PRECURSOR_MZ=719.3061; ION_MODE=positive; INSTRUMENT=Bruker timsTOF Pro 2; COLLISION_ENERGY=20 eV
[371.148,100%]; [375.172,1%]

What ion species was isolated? [2M+Na]+. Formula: C20H20N4O2. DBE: 13.
